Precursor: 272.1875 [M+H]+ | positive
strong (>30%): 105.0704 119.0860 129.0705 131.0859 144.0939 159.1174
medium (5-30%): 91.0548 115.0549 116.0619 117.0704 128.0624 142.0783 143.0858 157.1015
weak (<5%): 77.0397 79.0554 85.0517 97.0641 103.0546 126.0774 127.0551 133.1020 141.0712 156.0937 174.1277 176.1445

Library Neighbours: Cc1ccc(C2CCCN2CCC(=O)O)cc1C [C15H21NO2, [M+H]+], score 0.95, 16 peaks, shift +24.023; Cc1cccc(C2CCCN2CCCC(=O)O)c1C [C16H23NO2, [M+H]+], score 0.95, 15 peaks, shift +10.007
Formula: C15H21N5
Diagnostic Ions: 91.0548 = benzyl/tropylium
Groups: tertiary amine; benzene ring; pyrrolidine
Smiles: Cc1cccc(C2CCCN2Cc2nnn(C)n2)c1C
Instrument: Bruker timsTOF Pro 2
Collision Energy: 40 eV
Ccs: 165.4
